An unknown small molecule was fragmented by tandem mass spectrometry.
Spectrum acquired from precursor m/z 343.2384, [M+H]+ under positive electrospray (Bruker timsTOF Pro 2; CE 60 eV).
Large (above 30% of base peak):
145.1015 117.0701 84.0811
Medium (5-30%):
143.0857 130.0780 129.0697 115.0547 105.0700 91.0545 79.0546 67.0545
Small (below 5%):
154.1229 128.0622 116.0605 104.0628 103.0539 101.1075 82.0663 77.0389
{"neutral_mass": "342.2307", "precursor_ion": "C21H31N2O2+", "fragments": "145.1015 C11H13+; 130.0780 C10H10+; 129.0697 C10H9+; 117.0701 C9H9+; 115.0547 C9H7+; 105.0700 C8H9+; 91.0545 C7H7+; 84.0811 C5H10N+", "diagnostic_ions": "91.0545 = benzyl/tropylium, 84.0811 = tetrahydropyridinium (piperidine type)", "formula": "C21H30N2O2", "rdbe": "8", "groups": "amide, benzene ring, piperidine", "smiles": "CC(C)C(=O)N1CCC(NC(=O)Cc2ccc3c(c2)CCCC3)CC1"}
